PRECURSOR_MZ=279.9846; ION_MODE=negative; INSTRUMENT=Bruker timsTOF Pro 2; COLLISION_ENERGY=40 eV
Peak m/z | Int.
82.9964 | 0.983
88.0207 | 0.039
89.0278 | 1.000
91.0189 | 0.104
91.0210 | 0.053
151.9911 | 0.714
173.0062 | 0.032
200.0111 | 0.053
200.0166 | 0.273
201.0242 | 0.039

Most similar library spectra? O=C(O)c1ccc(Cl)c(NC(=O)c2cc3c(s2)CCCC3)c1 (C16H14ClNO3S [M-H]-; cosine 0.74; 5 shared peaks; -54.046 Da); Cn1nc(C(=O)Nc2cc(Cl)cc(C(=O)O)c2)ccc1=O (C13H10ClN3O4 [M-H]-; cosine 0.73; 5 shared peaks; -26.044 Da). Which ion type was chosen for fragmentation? [M-H]-. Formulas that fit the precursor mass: C5H14Cl2N3O2PS (-0.9 ppm), C10H2ClF2N5O (+1.0 ppm), C6H7ClF3NO6 (+1.7 ppm), C12H8ClNO3S (+1.9 ppm), C11H5F2N3S2 (+9.2 ppm); 46 CHNOPSFCl formulas within 10 ppm. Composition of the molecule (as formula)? C12H8ClNO3S. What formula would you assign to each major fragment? 201.0242 C11H7NOS-, 200.0166 C11H6NOS-, 200.0111 C8H7ClNO3-, 151.9911 C7H3ClNO-, 91.0189 C6H3O-, 89.0278 C6H3N-, 88.0207 C6H2N-, 82.9964 C4H3S-. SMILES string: O=C(O)c1ccc(Cl)c(NC(=O)c2cccs2)c1. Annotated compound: 4-chloro-3-(thiophene-2-amido)benzoic acid.
